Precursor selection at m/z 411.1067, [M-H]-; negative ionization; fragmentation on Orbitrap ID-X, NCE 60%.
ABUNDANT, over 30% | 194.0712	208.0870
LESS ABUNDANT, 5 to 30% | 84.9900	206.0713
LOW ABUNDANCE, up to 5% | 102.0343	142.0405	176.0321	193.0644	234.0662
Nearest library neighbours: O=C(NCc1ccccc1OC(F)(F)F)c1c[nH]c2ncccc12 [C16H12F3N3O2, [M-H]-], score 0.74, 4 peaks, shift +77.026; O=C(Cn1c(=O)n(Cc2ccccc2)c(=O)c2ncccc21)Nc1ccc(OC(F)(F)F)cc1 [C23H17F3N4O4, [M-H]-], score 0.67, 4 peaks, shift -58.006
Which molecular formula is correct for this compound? C21H15F3N4O2
Detected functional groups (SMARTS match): amide, benzene ring, pyridine, imidazole, trifluoromethyl
Top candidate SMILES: O=C(Cn1c(-c2ccccn2)nc2ccccc21)Nc1ccc(OC(F)(F)F)cc1
